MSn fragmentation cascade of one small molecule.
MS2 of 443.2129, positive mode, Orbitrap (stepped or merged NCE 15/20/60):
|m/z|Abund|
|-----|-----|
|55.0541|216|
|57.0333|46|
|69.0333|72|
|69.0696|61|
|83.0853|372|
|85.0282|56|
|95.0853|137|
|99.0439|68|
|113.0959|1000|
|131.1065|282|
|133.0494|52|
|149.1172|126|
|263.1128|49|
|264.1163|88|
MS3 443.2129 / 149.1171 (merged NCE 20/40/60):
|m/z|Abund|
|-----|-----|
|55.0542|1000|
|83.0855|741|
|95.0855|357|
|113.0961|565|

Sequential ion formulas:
C18H35O12+, minus C11H18O9 gives C7H17O3+
Question: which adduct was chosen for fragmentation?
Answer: [M+H]+
Question: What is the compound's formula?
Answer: C18H34O12
Question: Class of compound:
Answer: Lipids and lipid-like molecules > Fatty Acyls > Fatty acyl glycosides
Question: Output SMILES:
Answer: CC(C)C(O)(CO)CCOC1OC(COC2OCC(O)(CO)C2O)C(O)C(O)C1O
